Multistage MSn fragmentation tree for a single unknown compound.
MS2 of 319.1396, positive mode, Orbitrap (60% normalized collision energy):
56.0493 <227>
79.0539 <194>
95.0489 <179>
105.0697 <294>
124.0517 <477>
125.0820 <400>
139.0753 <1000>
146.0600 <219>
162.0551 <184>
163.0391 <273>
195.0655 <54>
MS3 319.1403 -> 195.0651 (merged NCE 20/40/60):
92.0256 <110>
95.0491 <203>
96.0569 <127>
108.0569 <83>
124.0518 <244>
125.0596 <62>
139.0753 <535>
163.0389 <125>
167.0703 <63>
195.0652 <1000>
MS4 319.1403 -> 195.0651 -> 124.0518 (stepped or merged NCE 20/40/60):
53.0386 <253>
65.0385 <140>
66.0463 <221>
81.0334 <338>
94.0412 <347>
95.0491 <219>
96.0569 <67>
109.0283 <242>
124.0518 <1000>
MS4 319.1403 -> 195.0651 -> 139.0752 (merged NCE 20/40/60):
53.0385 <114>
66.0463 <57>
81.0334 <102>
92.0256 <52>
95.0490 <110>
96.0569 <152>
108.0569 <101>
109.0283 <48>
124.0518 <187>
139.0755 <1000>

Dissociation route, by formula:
C15H19N4O4+ -(C5H8N4)-> C10H11O4+ -(C3H3O2)-> C7H8O2+
C15H19N4O4+ -(C5H8N4)-> C10H11O4+ -(C2O2)-> C8H11O2+
adduct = [M+H]+
formula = C15H18N4O4
smiles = COc1cc(OC)cc(C(C(=O)O)N2CCn3ncnc3C2)c1
name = 2-(3,5-dimethoxyphenyl)-2-{5H,6H,7H,8H-[1,2,4]triazolo[1,5-a]pyrazin-7-yl}acetic acid
